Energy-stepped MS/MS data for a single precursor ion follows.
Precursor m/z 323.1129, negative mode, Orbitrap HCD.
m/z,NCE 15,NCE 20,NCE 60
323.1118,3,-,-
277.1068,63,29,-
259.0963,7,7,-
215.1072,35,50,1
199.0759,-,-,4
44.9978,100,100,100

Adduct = [M+HCOO]-
Fragments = 277.1068 C15H17O5-; 215.1072 C14H15O2-; 44.9978 CHO2-
Formula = C15H18O5
Np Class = Terpenoids / Sesquiterpenoids / Guaiane sesquiterpenoids
Smiles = OC1CC(C)=C2C(=O)C=C(CO)C2C2OC(=O)C(C)C12
Name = 11beta,13-Dihydrolactucin
